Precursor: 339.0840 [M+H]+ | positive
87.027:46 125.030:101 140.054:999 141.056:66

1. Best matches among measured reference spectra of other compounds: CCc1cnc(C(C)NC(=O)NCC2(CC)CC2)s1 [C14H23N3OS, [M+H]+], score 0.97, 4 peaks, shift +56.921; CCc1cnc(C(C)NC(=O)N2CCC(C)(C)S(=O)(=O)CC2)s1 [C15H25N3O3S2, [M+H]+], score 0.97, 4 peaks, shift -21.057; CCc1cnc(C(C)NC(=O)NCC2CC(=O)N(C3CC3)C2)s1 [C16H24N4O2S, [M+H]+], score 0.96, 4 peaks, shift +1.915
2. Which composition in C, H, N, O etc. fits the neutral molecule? C15H18N2O3S2
3. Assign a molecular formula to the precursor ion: C15H19N2O3S2+
4. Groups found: sulfonamide, benzene ring, thiazole
5. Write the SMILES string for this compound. c1(C(C)NS(=O)(=O)c2cccc3c2OCC3)nc(CC)cs1
6. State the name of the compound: N-[1-(4-ethyl-1,3-thiazol-2-yl)ethyl]-2,3-dihydro-1-benzofuran-7-sulfonamide
7. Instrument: Bruker timsTOF Pro 2
8. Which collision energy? 40 eV
9. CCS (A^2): 175.2
